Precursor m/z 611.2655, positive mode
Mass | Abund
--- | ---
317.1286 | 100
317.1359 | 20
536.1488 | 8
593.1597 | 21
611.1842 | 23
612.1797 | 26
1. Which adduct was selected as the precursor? [2M+Na]+
2. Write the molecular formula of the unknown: C15H19FN2O3
3. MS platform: Bruker timsTOF Pro 2
4. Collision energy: stepped 20/40 eV
5. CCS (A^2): 225.1
